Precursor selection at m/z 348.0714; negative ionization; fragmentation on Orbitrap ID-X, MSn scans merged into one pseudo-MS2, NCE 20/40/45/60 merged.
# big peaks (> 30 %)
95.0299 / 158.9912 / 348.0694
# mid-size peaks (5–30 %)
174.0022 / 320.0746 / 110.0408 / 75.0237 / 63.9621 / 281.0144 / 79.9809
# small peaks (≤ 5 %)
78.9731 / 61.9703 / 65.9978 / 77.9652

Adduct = [M-H]-
Candidate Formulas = C17H16FNO4S (+0.8 ppm), C18H12FN5S (-3.1 ppm), C11H17FN5O3PS (+3.7 ppm); 49 CHNOPSFCl formulas within 5 ppm
Formula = C17H16FNO4S
Fragments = 95.0299 C6H4F-; 75.0237 C6H3-; 63.9621 O2S-
Smiles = S(=O)(=O)(Nc1ccc2c(c1)OC1(CCCC1)O2)c1ccc(F)cc1
